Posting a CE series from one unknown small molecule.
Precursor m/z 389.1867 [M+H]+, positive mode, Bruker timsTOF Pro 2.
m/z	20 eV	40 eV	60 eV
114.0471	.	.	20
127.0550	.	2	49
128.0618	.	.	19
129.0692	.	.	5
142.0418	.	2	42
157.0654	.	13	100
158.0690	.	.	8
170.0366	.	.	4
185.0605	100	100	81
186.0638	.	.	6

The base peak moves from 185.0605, C12H9O2+, at the lowest energy to 157.0654, C11H9O+, at the highest.
Formula: C24H24N2O3
Name: 4-methoxy-N-[(1-methyl-5-oxo-2-phenylpyrrolidin-3-yl)methyl]naphthalene-1-carboxamide
Smiles: COc1ccc(C(=O)NCC2CC(=O)N(C)C2c2ccccc2)c2ccccc12
